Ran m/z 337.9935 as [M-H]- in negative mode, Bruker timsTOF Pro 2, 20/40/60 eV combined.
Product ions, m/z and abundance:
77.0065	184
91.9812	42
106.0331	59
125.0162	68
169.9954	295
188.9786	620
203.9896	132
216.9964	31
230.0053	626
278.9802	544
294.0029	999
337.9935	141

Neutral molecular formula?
C11H14ClNO5S2
Propose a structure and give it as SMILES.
Cc1c(C(=O)O)cc(Cl)cc1S(=O)(=O)NCC[S+](C)[O-]
